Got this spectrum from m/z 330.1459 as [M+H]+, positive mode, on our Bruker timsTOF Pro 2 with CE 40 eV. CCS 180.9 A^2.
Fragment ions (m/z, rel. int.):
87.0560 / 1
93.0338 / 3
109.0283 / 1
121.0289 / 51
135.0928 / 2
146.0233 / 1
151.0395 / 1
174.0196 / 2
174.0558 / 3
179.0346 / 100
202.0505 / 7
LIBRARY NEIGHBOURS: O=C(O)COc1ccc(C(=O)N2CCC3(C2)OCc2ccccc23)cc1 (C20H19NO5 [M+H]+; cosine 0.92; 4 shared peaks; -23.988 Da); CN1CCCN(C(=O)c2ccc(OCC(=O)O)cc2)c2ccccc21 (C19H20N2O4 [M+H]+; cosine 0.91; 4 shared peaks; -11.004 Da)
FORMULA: C17H19N3O4
FRAGMENTS: 202.0505 C11H8NO3+; 179.0346 C9H7O4+; 174.0558 C10H8NO2+; 121.0289 C7H5O2+
SMILES: O=C(O)COc1ccc(C(=O)NC2CCCC2n2cccn2)cc1
